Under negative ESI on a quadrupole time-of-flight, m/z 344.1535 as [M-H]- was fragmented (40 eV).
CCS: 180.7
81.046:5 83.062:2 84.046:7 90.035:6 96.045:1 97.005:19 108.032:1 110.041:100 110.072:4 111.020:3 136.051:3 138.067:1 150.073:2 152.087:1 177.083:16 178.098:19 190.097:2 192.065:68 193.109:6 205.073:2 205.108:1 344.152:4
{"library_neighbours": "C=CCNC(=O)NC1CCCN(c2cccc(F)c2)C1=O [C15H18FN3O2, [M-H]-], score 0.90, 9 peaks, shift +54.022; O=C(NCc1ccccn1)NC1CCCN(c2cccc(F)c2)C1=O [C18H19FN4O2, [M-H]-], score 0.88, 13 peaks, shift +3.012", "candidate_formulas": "C11H26Cl2FN7 (-0.9 ppm), C17H20FN5O2 (+2.0 ppm), C16H24FNO6 (+5.8 ppm), C12H23N7O3S (+7.1 ppm), C15H19F4N5 (+9.0 ppm); 50 CHNOPSFCl formulas within 10 ppm", "formula": "C17H20FN5O2", "precursor_ion": "C17H19FN5O2-", "smiles": "Cn1cc(CNC(=O)NC2CCCN(c3cccc(F)c3)C2=O)cn1"}
